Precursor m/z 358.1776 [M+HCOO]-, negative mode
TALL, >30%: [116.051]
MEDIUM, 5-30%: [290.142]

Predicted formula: C18H23N3O2
For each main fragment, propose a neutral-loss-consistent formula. 116.051 C8H6N-
Q: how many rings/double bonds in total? 9
What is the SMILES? NC(=O)CC1CCCCN1C(=O)CCn1ccc2ccccc21
Instrument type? Bruker timsTOF Pro 2
Collision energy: 20/40/60 eV combined
CCS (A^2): 183.7
